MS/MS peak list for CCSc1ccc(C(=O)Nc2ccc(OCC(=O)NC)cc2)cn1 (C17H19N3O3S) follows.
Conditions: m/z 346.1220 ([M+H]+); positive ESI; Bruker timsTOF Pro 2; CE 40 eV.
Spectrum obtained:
	110.007 -- 6
	137.030 -- 5
	138.002 -- 25
	139.046 -- 11
	166.033 -- 100
	247.055 -- 9
	275.086 -- 10
	287.086 -- 4
Collision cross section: 176.6
